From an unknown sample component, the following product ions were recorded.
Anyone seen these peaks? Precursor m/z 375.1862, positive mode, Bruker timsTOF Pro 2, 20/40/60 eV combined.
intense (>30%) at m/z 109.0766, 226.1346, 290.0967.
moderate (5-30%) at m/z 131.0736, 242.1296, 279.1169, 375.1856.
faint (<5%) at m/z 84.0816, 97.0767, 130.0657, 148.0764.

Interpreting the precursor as [M+H]+ gives M = 375.1862 - 1.0073, i.e. 374.1789 Da.
The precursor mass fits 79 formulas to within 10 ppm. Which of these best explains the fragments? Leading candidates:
C12H26N10S2 +1.6 ppm, 100%
C19H23F5N2 +2.1 ppm, 100%
C17H20F2N8 +2.7 ppm, 100%
C19H26N4O2S +3.4 ppm, 100%
C11H22N10O5 +3.9 ppm, 100%
Same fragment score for C19H26N4O2S and C12H26N10S2; reported formula C19H26N4O2S (error +3.4 ppm, RDBE 9).
Going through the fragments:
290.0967 C14H16N3O2S+, loss of piperidine (C5H11N)
279.1169 C14H19N2O2S+, loss of C5H8N2
226.1346 C14H16N3+, loss of C5H11NO2S
131.0736 C9H9N+, loss of C10H18N3O2S
109.0766 C6H9N2+, loss of C13H18N2O2S
97.0767 C5H9N2+, loss of C14H18N2O2S
Structural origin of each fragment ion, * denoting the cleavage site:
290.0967 *S(=O)(=O)c1ccc2c(c1)CCN2Cc1cc(C)nn1C
279.1169 *CN1CCc2cc(S(=O)(=O)N3CCCCC3)ccc21
226.1346 *c1ccc2c(c1)CCN2Cc1cc(C)nn1C
131.0736 *CN1CCc2cc(*)ccc21
Spectrum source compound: Cc1cc(CN2CCc3cc(S(=O)(=O)N4CCCCC4)ccc32)n(C)n1, C19H26N4O2S.
Remember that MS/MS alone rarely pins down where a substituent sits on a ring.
